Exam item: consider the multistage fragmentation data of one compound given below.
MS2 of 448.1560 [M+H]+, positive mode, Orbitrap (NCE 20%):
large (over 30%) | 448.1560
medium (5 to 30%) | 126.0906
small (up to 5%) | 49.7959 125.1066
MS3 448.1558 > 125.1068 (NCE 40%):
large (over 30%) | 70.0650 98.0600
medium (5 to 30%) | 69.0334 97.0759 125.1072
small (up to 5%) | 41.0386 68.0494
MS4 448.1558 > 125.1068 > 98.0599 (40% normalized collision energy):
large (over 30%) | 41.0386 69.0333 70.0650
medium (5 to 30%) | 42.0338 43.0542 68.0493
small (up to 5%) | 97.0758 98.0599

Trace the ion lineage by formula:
C21H27ClN5O2S+ -(C14H14ClN3O2S)-> C7H13N2+
Predicted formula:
C21H26ClN5O2S
Suggested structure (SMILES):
O=C(NCCCN1CCCC1=O)c1csc(N2CCN(c3ccc(Cl)cc3)CC2)n1
Record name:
2-[4-(4-chlorophenyl)piperazin-1-yl]-N-[3-(2-oxopyrrolidin-1-yl)propyl]-1,3-thiazole-4-carboxamide
